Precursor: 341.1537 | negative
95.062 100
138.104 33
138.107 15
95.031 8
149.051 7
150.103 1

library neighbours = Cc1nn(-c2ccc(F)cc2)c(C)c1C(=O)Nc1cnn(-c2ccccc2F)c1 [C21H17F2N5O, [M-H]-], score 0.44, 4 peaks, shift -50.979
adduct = [M-H]-
formula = C17H19FN6O
rdbe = 11
smiles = Cc1cc(CC(C)NC(=O)Nc2cnn(-c3ccccc3F)c2)n[nH]1
instrument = Bruker timsTOF Pro 2
collision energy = 40 eV
ccs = 199.5
